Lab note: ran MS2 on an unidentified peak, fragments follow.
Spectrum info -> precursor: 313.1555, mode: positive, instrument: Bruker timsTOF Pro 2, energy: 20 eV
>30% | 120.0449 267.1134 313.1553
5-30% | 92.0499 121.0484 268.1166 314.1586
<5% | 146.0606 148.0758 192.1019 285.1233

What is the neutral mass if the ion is [M+H]+? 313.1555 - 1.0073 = 312.1482 Da.
Considering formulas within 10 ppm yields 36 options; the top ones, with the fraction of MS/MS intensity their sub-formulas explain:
C11H20N8OS +0.5 ppm, 83%
C18H20N2O3 +2.7 ppm, 83%
C13H21ClN6O +5.4 ppm, 83%
C12H21N6O2P +6.0 ppm, 83%
C11H17FN8O2 +7.6 ppm, 83%
Result: C18H20N2O3 (+2.7 ppm, RDBE 10). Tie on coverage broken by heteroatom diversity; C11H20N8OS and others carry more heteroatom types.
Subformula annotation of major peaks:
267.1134 C16H15N2O2+, loss of ethanol (C2H6O)
148.0758 C9H10NO+, loss of C9H11NO2
120.0449 C7H6NO+, loss of C11H15NO2
92.0499 C6H6N+, loss of C12H15NO3
Result: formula C18H20N2O3, SMILES CCOC(=O)c1ccccc1N(CC)C(=O)c1cncc(C)c1
